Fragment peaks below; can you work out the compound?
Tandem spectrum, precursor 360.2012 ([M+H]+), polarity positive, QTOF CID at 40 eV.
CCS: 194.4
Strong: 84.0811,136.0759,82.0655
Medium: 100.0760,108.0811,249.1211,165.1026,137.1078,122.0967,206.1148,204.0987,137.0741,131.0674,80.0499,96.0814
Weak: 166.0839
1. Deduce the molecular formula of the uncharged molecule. C16H24F3N5O
2. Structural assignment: n1nc(C(=O)NC2CCCCC2C(F)(F)F)c(C)n1C1CCNCC1
